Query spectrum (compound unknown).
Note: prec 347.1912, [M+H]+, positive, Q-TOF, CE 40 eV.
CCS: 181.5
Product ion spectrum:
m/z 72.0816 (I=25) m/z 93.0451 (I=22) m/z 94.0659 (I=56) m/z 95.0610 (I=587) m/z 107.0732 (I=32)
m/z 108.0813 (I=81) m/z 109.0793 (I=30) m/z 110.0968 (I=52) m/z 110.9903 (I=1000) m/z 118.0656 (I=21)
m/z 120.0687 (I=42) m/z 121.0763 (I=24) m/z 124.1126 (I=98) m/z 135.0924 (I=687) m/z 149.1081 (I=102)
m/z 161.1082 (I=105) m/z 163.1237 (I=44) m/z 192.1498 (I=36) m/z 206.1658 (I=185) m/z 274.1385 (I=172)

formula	C18H26N4OS
smiles	CCN1CCCC(CN(C)C(=O)c2cccs2)C1c1cnn(C)c1
